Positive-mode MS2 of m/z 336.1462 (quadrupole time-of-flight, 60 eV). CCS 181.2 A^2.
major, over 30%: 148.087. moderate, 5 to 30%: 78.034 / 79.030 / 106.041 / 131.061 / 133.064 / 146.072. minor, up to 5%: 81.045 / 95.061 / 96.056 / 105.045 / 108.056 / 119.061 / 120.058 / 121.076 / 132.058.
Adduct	[M+H]+
Neutral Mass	335.1382
Formula	C18H17N5O2
Rdbe	13
Smiles	c1cnc(N2CCCC2c2nc(-c3ccc4c(c3)CCO4)no2)nc1
